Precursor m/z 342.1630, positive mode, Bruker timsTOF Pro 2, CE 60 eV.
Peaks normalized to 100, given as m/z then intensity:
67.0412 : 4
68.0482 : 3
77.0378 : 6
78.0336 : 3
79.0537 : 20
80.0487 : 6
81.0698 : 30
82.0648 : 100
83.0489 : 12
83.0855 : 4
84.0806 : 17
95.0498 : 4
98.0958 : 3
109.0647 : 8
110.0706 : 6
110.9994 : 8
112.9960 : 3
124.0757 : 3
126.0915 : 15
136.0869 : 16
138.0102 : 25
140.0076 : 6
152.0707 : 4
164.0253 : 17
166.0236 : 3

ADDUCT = [M+H]+
FORMULA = C16H21F2N3O3
SMILES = NC(=O)CC1CCN(C(=O)NCCOc2ccc(F)cc2F)CC1
